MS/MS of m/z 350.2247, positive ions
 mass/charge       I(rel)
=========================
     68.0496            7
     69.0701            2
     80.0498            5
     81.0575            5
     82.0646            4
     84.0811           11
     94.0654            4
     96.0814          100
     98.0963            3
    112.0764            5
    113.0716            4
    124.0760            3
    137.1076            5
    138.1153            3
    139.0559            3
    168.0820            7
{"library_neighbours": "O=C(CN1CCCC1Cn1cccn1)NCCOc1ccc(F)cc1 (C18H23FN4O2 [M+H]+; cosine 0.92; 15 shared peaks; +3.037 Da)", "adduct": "[M+H]+", "candidate_formulas": "C20H32NO2P (+1.0 ppm), C19H28FN3O2 (+2.5 ppm), C18H33ClFNO2 (-2.8 ppm); 22 CHNOPSFCl formulas within 10 ppm", "formula": "C19H28FN3O2", "fragments": "168.0820 C9H11FNO+, 137.1076 C8H13N2+, 112.0764 C6H10NO+, 96.0814 C6H10N+, 84.0811 C5H10N+, 81.0575 C5H7N+, 80.0498 C5H6N+, 68.0496 C4H6N+", "diagnostic_ions": "84.0811 = tetrahydropyridinium (piperidine type)", "groups": "amide; tertiary amine; benzene ring; piperidine; pyrrolidine; aryl fluoride", "smiles": "O=C(CN1CCCC(N2CCCC2)C1)NCCOc1cccc(F)c1", "instrument": "Bruker timsTOF Pro 2", "collision_energy": "60 eV", "ccs": "180.7"}
